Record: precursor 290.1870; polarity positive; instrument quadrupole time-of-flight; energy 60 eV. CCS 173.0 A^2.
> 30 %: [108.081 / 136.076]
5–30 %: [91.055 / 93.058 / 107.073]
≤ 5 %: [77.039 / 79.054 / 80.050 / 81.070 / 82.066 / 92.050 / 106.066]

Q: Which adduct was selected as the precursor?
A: [M+H]+
Q: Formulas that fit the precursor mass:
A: C16H23N3O2 (+2.4 ppm), C11H24ClN7 (+5.4 ppm), C13H27N3O2S (-9.2 ppm); 9 CHNOPSFCl formulas within 10 ppm
Q: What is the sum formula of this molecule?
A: C16H23N3O2
Q: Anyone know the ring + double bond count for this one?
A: 7
Q: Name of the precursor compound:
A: N-{3-aminospiro[3.3]heptan-1-yl}-2-(4,6-dimethyl-2-oxo-1,2-dihydropyridin-3-yl)acetamide
Q: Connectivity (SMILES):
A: Cc1cc(C)c(CC(=O)NC2CC(N)C23CCC3)c(=O)[nH]1
